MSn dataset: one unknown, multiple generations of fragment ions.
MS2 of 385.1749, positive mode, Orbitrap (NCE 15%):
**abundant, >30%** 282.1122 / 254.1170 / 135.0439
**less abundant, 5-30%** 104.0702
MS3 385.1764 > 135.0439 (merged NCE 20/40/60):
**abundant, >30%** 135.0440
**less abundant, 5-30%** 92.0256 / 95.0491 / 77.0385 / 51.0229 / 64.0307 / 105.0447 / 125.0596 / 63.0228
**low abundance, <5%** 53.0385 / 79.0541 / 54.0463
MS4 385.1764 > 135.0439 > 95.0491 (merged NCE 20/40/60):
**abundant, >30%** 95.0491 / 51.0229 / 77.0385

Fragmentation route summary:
C21H25N2O5+ -(C13H18N2O3)-> C8H7O2+ -(C2O)-> C6H7O+
1. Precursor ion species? [M+H]+
2. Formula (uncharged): C21H24N2O5
3. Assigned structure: COC(=O)CCNC(=O)C(Cc1ccccc1)NC(=O)c1ccc(OC)cc1
